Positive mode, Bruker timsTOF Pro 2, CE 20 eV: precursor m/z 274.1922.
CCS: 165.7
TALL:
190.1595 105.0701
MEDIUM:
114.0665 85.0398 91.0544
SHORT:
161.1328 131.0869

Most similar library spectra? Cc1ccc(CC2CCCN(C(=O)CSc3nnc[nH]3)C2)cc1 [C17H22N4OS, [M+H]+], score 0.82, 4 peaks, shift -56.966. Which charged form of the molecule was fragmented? [M+H]+. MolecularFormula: C16H23N3O. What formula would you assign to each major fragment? 190.1595 C13H20N+; 114.0665 C4H8N3O+; 105.0701 C8H9+; 91.0544 C7H7+; 85.0398 C3H5N2O+. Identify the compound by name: (3,3-dimethyl-1-phenylbutan-2-yl)[(5-methyl-1,3,4-oxadiazol-2-yl)methyl]amine. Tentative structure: Cc1nnc(CNC(Cc2ccccc2)C(C)(C)C)o1.
